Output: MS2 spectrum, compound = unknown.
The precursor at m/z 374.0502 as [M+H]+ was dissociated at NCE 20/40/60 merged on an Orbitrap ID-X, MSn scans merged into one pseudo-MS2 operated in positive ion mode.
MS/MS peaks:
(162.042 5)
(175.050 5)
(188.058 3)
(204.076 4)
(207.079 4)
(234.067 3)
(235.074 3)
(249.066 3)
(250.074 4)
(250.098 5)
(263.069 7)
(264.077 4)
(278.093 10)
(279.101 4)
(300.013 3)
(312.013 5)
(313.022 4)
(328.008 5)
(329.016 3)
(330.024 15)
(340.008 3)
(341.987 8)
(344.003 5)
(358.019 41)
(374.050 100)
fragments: 358.019 C16H13BrN3O2+, 344.003 C15H11BrN3O2+, 330.024 C15H13BrN3O+, 328.008 C15H11BrN3O+, 312.013 C15H11BrN3+, 278.093 C16H12N3O2+, 250.098 C15H12N3O+, 175.050 C9H7N2O2+
formula: C17H16BrN3O2
groups: methoxy; aniline nitrogen; benzene ring; pyrimidine; aryl bromide
smiles: COc1cc2ncnc(N(C)c3cccc(Br)c3)c2cc1OC
name: EBE-A22
